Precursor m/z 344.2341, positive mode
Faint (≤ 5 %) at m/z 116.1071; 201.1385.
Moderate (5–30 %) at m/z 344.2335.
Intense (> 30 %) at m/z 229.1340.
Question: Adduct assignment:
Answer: [M+H]+
Question: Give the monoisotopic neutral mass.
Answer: 343.2260
Question: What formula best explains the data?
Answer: C20H29N3O2
Question: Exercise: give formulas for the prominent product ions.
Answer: 229.1340 C14H17N2O+
Question: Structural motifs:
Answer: lactam; alcohol; tertiary amine; aniline nitrogen; benzene ring; piperidine
Question: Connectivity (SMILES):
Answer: N1(Cc2ccccc2NC2CCN(CC=C)C2=O)CCC(CO)CC1
Question: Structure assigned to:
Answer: 3-[(2-{[4-(hydroxymethyl)piperidin-1-yl]methyl}phenyl)amino]-1-(prop-2-en-1-yl)pyrrolidin-2-one
Question: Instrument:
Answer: Bruker timsTOF Pro 2
Question: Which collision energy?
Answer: 20 eV
Question: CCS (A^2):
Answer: 182.3
